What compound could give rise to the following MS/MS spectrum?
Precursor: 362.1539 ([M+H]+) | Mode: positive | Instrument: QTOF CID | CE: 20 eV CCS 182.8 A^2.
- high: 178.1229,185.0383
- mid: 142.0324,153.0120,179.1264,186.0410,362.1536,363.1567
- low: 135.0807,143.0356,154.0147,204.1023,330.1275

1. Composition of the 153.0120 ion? C6H5N2OS+
2. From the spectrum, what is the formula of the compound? C18H23N3O3S
3. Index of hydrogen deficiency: 9
4. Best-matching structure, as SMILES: COCc1nc(CNC(=O)N2CCOC(C)(c3ccccc3)C2)cs1
5. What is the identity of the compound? N-{[2-(methoxymethyl)-1,3-thiazol-4-yl]methyl}-2-methyl-2-phenylmorpholine-4-carboxamide
